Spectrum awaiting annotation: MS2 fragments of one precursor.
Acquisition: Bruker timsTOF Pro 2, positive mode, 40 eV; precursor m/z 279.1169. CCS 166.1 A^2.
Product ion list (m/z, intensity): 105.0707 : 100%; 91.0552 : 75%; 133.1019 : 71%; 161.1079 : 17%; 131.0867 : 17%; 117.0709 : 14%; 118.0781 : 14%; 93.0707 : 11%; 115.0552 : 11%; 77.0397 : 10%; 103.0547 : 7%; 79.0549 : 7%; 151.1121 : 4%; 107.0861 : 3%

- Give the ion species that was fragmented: [M+H]+
- Molecule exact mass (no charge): 278.1089
- What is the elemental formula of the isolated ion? C14H19N2O2S+
- Interpreted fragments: 133.1019 C10H13+, 131.0867 C10H11+, 117.0709 C9H9+
- m/z 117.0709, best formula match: C9H9+
- The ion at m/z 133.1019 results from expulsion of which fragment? C4H6N2O2S
- What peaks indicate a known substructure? 77.0397 = phenyl
- Chemical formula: C14H18N2O2S
- Double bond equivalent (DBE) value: 7
- Substructures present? benzene ring, imidazole
- Identify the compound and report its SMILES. Cc1nccn1S(=O)(=O)c1ccc(C(C)(C)C)cc1
